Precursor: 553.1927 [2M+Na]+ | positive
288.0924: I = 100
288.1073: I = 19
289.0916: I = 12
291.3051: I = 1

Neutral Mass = 265.1027
Formula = C13H13F2N3O
Precursor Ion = C26H26F4N6NaO2+
Instrument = Bruker timsTOF Pro 2
Collision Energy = 20/40 eV combined
Ccs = 219.0
